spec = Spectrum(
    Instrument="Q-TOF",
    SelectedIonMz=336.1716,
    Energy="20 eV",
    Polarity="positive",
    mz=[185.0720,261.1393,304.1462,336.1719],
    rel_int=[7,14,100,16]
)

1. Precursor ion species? [M+H]+
2. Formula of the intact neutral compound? C20H21N3O2
3. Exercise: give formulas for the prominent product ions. 304.1462 C19H18N3O+; 185.0720 C11H9N2O+
4. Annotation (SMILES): COCc1cccc(CNC(=O)c2ccc(-n3nccc3C)cc2)c1
